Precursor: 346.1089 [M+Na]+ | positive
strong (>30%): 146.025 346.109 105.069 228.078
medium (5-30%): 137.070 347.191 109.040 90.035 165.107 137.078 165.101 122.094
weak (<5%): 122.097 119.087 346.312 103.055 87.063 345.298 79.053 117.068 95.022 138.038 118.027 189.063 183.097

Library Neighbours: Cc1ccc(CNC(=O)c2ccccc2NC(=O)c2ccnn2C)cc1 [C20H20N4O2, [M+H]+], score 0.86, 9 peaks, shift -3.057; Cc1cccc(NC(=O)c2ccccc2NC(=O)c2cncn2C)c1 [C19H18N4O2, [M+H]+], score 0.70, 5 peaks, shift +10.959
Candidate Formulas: C16H21NO4S (+1.7 ppm), C13H22FNO5S (-1.8 ppm), C14H23F2NOS2 (+2.4 ppm), C9H21F3N3O4P (-7.7 ppm); 44 CHNOPSFCl formulas within 10 ppm
Formula: C16H21NO4S
Precursor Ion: C16H21NNaO4S+
Fragments: 146.025 C3H9NNaO2S+, 122.094 C6H13NNa+, 105.069 C8H9+, 103.055 C8H7+
Smiles: O=S(=O)(c1ccc(OC2CC2)cc1)N1CCOC2(CCC2)C1
Instrument: Bruker timsTOF Pro 2
Collision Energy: 20/40/60 eV combined
Ccs: 192.4
